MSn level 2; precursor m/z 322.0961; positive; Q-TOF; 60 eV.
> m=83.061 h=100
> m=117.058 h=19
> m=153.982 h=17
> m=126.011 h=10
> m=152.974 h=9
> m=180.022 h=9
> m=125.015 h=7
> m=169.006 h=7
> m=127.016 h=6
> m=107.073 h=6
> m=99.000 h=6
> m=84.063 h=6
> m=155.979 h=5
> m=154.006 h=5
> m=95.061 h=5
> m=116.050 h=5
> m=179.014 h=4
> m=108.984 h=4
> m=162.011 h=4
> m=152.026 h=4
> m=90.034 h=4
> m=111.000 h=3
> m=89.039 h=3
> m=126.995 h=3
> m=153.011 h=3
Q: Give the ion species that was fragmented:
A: [M+H]+
Q: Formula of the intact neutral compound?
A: C15H16ClN3O3
Q: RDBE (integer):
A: 9
Q: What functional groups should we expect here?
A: ester; amide; methoxy; benzene ring; pyrazole; aryl chloride
Q: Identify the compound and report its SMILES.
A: C(Cn1cc(C)cn1)C(=O)Nc1cc(Cl)cc(C(=O)OC)c1
